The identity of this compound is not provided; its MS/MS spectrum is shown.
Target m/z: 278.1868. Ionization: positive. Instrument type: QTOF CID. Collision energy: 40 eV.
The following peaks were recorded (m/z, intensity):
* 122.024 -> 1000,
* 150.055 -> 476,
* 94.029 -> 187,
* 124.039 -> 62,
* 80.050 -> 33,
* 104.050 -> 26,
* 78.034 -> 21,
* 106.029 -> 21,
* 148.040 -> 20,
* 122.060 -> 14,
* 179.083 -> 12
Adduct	[M+H]+
Neutral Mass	277.1790
Fragments	150.055 C8H8NO2+; 124.039 C6H6NO2+; 122.024 C6H4NO2+; 94.029 C5H4NO+; 80.050 C5H6N+
Formula	C15H23N3O2
Smiles	CCOc1ncccc1C(=O)N1CCCN(CC)CC1
Name	1-(2-ethoxypyridine-3-carbonyl)-4-ethyl-1,4-diazepane
